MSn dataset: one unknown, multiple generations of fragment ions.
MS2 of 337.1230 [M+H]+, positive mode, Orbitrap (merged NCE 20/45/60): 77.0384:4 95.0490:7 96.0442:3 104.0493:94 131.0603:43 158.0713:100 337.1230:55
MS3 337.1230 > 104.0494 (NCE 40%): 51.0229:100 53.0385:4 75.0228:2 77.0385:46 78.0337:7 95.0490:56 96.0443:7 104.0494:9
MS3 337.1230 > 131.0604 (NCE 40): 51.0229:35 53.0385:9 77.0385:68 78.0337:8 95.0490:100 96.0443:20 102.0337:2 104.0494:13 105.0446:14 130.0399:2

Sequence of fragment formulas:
C17H17N6S+ -(C10H11N5S)-> C7H6N+
Formula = C17H16N6S
Smiles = CCc1cc2c(NCc3ccc(-n4cncn4)cc3)ncnc2s1
